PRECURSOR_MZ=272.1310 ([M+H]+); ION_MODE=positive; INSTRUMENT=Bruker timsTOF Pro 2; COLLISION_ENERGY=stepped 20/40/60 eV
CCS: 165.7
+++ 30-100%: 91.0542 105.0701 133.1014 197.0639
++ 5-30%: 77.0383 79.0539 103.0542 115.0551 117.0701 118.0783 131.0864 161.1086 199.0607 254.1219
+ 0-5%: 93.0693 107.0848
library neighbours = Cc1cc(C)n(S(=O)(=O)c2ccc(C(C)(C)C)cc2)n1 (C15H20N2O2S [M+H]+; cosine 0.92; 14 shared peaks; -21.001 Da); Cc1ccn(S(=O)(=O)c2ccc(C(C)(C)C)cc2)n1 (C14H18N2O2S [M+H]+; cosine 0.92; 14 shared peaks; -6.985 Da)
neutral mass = 271.1242
formula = C13H21NO3S
neutral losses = H2O (water) to 254.1219
groups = alcohol; sulfonamide; benzene ring
smiles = CC(O)CNS(=O)(=O)c1ccc(C(C)(C)C)cc1
